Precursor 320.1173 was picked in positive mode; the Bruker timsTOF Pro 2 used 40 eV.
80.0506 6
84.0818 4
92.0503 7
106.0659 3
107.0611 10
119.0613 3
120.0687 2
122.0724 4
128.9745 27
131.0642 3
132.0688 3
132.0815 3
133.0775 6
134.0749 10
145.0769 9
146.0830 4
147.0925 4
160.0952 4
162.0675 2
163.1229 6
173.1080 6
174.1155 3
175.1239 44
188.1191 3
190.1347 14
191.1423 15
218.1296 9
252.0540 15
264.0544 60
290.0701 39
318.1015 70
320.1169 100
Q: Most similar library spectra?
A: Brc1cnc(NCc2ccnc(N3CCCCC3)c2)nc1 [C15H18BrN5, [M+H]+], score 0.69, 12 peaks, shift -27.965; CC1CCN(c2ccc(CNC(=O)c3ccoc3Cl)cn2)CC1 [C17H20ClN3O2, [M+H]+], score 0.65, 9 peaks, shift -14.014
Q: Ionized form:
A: [M+H]+
Q: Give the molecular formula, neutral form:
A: C16H18ClN3O2
Q: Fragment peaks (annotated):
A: 290.0701 C14H13ClN3O2+, 264.0544 C12H11ClN3O2+, 252.0540 C11H11ClN3O2+, 190.1347 C11H16N3+, 175.1239 C11H15N2+, 145.0769 C9H9N2+, 128.9745 C5H2ClO2+, 107.0611 C6H7N2+
Q: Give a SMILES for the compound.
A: c1(CNC(=O)c2ccc(Cl)o2)ccnc(N2CCCCC2)c1
Q: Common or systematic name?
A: 5-chloro-N-{[2-(piperidin-1-yl)pyridin-4-yl]methyl}furan-2-carboxamide
